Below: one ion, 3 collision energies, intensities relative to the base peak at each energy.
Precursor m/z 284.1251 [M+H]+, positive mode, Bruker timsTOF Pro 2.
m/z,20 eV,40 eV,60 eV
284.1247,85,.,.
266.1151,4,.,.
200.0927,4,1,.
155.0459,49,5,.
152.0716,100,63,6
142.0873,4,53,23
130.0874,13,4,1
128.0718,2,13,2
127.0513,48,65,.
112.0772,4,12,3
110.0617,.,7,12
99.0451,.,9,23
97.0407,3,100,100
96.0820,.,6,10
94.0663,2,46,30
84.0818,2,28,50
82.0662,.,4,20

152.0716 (C8H10NO2+) rules the low-energy spectrum, and 97.0407 (C4H5N2O+) rules the high-energy one.
Give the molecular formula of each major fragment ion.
155.0459 C6H7N2O3+, 152.0716 C8H10NO2+, 142.0873 C7H12NO2+, 130.0874 C6H12NO2+, 128.0718 C6H10NO2+, 127.0513 C5H7N2O2+, 112.0772 C6H10NO+, 110.0617 C6H8NO+
What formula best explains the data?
C12H17N3O5
Structure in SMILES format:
Cc1noc(COCC(=O)N2CCCC(C(=O)O)C2)n1
